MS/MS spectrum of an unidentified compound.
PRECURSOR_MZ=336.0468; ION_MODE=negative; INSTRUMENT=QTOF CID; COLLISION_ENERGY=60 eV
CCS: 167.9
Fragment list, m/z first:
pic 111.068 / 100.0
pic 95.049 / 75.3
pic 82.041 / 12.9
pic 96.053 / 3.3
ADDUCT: [M-H]-
NEUTRAL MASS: 337.0538
PRECURSOR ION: C13H15BrN5O-
FRAGMENTS: 111.068 C4H7N4-, 82.041 C3H4N3-
FORMULA: C13H16BrN5O
RDBE: 8
GROUPS: urea, benzene ring, aryl bromide
SMILES: Cc1ccc(Br)c(CNC(=O)NCc2nc(C)n[nH]2)c1
